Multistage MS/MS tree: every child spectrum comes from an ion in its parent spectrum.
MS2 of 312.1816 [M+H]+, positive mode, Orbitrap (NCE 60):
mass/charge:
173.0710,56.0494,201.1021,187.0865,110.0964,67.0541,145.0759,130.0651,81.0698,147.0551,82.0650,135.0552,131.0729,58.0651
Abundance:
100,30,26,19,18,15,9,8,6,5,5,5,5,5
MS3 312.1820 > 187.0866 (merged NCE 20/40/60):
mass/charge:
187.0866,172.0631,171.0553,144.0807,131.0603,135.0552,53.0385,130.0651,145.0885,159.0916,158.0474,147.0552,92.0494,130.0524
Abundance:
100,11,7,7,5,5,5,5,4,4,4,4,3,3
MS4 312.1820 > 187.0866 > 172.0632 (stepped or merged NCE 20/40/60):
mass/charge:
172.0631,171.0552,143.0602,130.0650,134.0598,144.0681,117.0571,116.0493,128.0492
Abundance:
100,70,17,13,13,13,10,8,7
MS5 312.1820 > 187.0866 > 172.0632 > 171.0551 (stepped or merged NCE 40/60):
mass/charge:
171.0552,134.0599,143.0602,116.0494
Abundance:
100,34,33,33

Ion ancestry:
C17H22N5O+ -(C6H11N3)-> C11H11N2O+ -(CH3)-> C10H8N2O+ -(H)-> C10H7N2O+
1. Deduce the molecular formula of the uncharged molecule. C17H21N5O
2. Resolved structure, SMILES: O=c1[nH]c2ccccc2n1C1CCN(CCn2cccn2)CC1
